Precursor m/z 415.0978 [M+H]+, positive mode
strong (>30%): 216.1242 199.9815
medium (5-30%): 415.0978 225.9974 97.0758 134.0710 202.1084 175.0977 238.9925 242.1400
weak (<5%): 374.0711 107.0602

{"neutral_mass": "414.0916", "formula": "C17H19BrN8", "smiles": "Cc1cc(C)n(-c2ccc(N3CCN(c4ncc(Br)cn4)CC3)nn2)n1", "instrument": "Orbitrap ID-X", "collision_energy": "NCE 45%"}
